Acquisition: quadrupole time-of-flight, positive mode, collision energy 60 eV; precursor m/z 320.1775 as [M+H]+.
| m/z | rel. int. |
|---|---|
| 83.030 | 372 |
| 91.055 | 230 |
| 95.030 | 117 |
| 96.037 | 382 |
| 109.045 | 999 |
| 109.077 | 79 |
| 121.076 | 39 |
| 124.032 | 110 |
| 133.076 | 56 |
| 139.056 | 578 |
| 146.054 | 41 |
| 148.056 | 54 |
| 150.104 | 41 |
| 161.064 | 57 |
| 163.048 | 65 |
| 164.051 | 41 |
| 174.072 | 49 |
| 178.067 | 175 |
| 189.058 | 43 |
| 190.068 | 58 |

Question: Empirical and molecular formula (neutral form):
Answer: C17H22FN3O2
Question: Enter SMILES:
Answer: COc1cc(F)cc(CNC2CCOC2c2cn(C)nc2C)c1
